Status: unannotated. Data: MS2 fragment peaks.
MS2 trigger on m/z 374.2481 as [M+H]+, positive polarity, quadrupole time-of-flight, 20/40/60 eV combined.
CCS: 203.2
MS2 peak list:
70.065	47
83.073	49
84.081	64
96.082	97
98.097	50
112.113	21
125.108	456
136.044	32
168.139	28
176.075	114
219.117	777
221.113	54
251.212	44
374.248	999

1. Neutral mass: 373.2399
2. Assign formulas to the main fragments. 251.212 C15H27N2O+, 176.075 C7H14NO2S+, 125.108 C7H13N2+, 98.097 C6H12N+, 96.082 C6H10N+, 84.081 C5H10N+, 83.073 C5H9N+, 70.065 C4H8N+
3. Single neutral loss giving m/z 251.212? C3H9NO2S
4. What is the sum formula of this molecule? C18H35N3O3S
5. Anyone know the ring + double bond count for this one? 3
6. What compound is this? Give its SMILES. C1CN(CCC(=O)NCC2CCCCC2)CCC1N(C)S(=O)(=O)CC
7. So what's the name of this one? N-(cyclohexylmethyl)-3-[4-(N-methylethanesulfonamido)piperidin-1-yl]propanamide
